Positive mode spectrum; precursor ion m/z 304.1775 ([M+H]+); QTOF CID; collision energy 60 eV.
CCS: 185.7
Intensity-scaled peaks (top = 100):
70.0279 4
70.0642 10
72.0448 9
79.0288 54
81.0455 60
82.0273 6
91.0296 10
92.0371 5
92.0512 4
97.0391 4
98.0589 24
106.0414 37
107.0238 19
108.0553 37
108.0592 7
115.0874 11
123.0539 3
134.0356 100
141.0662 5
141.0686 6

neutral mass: 303.1695
precursor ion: C15H22N5O2+
fragments: 134.0356 C6H4N3O+; 81.0455 C4H5N2+; 79.0288 C4H3N2+
diagnostic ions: 70.0642 = pyrrolinium (proline/pyrrolidine immonium)
formula: C15H21N5O2
rdbe: 8
groups: lactam, nitrile, urea
smiles: CC(C)(C)n1cc(C#N)cc1NC(=O)NCC1CCC(=O)N1
